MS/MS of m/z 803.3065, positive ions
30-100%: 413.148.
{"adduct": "[2M+Na]+", "neutral_mass": "390.1580", "formula": "C23H22N2O4", "fragments": "413.148 C23H22N2NaO4+", "instrument": "Bruker timsTOF Pro 2", "collision_energy": "stepped 20/40/60 eV", "ccs": "264.9"}
